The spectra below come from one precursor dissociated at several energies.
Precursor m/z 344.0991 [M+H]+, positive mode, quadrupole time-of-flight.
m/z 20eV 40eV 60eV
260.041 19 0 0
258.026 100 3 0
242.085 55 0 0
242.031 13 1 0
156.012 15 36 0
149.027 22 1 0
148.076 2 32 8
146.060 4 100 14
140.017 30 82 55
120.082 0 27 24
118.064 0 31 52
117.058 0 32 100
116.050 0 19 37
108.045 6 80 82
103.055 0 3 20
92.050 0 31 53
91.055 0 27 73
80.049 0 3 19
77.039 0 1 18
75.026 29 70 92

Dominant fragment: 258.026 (C10H12NO3S2+) at low energy, 117.058 (C8H7N+) at high energy.
1. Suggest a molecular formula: C15H21NO4S2
2. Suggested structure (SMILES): CSC(C)C(=O)Nc1ccc(S(=O)(=O)CC2CCCO2)cc1
